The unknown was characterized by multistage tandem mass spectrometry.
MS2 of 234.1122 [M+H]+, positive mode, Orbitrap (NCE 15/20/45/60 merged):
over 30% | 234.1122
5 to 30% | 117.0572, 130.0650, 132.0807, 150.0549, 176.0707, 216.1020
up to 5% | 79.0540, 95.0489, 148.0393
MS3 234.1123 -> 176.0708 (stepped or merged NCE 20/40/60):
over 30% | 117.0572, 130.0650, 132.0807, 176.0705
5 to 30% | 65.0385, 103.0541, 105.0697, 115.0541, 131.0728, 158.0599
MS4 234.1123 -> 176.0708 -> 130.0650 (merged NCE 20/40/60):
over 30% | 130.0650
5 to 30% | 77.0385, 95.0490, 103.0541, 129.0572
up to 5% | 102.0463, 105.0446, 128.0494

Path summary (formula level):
C13H16NO3+ -(C3H6O)-> C10H10NO2+ -(CH2O2)-> C9H8N+
Formula	C13H15NO3
Smiles	O=C(O)c1ccc(N2CC3CCC(C2)O3)cc1
